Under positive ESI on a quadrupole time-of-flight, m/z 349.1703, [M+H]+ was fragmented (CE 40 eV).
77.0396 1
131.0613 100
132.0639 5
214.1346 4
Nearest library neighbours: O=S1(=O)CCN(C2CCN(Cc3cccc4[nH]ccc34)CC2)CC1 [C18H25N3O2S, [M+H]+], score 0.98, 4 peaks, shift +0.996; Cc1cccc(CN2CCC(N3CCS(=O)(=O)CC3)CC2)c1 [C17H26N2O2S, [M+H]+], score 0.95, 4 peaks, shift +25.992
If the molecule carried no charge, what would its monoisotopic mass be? 348.1620
Candidate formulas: C14H25FN4O3S (-0.3 ppm), C17H24N4O2S (+2.9 ppm), C11H24ClF3N6O (-6.3 ppm), C12H22F2N8S (-7.5 ppm); 55 CHNOPSFCl formulas within 10 ppm
Neutral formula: C17H24N4O2S
Which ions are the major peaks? 214.1346 C13H16N3+; 131.0613 C8H7N2+
What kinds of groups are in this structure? sulfone, tertiary amine, benzene ring, piperidine, pyrazole
SMILES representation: O=S1(=O)CCN(C2CCN(Cc3ccc4cn[nH]c4c3)CC2)CC1
Compound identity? 4-{1-[(1H-indazol-6-yl)methyl]piperidin-4-yl}-1lambda6-thiomorpholine-1,1-dione
